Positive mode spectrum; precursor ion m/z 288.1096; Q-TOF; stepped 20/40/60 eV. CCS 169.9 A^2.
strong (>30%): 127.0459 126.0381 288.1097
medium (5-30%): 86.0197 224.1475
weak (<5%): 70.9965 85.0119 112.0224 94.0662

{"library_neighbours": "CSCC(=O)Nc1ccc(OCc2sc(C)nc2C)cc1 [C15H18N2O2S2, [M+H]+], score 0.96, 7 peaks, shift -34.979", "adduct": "[M+H]+", "candidate_formulas": "C10H22FNO3S2 (-0.7 ppm), C7H19Cl2N7O (-1.7 ppm), C13H21NO2S2 (+3.3 ppm), C8H22ClN5S2 (+6.3 ppm), C12H17NO7 (+6.3 ppm); 28 CHNOPSFCl formulas within 10 ppm", "formula": "C13H21NO2S2", "rdbe": "4", "name": "2-(cyclohexylmethanesulfonylmethyl)-4,5-dimethyl-1,3-thiazole", "smiles": "s1c(CS(=O)(=O)CC2CCCCC2)nc(C)c1C"}
